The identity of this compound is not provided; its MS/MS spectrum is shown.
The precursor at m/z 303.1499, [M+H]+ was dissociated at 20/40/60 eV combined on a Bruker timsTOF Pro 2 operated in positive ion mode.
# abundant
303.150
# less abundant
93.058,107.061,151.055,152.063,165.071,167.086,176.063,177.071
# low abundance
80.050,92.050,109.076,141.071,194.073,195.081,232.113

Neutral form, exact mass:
302.1419
Which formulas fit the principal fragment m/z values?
177.071 C14H9+, 176.063 C14H8+, 167.086 C13H11+, 165.071 C13H9+, 152.063 C12H8+
Molecular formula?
C20H18N2O
Equivalents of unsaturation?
13
Structure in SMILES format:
O=C(NCc1ccncc1)C1CC1c1cccc2ccccc12
